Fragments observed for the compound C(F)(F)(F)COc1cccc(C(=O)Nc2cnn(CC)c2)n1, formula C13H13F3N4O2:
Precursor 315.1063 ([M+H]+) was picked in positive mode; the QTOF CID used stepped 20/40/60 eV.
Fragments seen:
strong (>30%): 315.1066 [C13H14F3N4O2+] 176.0325 [C7H5F3NO+] 93.0216
medium (5-30%): 297.0953 [C13H12F3N4O+] 269.0647 [C11H8F3N4O+] 204.0269 [C8H5F3NO2+]
weak (<5%): 178.0456 138.0667 [C6H8N3O+] 128.0312 110.0358
CCS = 170.5
